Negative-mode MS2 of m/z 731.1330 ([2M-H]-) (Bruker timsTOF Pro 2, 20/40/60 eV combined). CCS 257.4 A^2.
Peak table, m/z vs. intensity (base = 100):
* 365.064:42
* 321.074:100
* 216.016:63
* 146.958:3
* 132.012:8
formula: C16H18N2O4S2
fragments: 216.016 C8H10NO2S2-, 146.958 C4H3O2S2-, 132.012 C4H6NO2S-
smiles: c1cc(CN(CC2CC2)S(=O)(=O)c2csc(C(=O)O)c2)cnc1C
